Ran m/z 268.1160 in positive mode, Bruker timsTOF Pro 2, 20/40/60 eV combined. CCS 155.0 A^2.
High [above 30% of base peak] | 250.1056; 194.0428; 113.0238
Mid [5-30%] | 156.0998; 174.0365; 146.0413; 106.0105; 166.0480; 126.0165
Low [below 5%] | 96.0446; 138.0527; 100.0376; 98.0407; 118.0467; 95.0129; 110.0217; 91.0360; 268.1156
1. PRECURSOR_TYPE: [M+H]+
2. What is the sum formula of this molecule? C11H16F3NO3
3. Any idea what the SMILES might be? CCCCN(CC(F)(F)F)C(=O)C1CC1C(=O)O
